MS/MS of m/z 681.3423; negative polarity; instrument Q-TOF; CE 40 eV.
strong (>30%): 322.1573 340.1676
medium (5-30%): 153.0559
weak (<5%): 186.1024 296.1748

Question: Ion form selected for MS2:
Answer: [2M-H]-
Question: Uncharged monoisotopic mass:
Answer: 341.1739
Question: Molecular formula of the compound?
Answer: C19H23N3O3
Question: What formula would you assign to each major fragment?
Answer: 340.1676 C19H22N3O3-, 322.1573 C19H20N3O2-, 153.0559 C8H9O3-
Question: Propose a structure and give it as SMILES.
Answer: Cc1cc(C)n(-c2cccc(NC(=O)C3CCC(C(=O)O)CC3)c2)n1
